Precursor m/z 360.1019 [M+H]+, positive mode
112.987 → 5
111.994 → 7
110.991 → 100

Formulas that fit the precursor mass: C16H15FN5O2P (-0.3 ppm), C12H20F3N3O2S2 (-0.8 ppm), C17H17N3O4S (+1.8 ppm), C16H19ClFNO5 (+2.9 ppm); 102 CHNOPSFCl formulas within 10 ppm
What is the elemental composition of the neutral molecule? C17H17N3O4S
Can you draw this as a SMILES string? s1cccc1-c1nn(CC(=O)NCCc2ccc(OC)cc2)c(=O)o1
Compound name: N-[2-(4-methoxyphenyl)ethyl]-2-[2-oxo-5-(thiophen-2-yl)-2,3-dihydro-1,3,4-oxadiazol-3-yl]acetamide
Instrument: Bruker timsTOF Pro 2
Energy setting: 20 eV
CCS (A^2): 173.7
